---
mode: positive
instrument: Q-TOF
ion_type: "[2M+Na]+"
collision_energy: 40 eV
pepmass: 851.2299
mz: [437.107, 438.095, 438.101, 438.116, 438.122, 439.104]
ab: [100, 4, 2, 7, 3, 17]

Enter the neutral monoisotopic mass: 414.1184. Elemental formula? C20H22N4O2S2. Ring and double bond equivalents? 12.
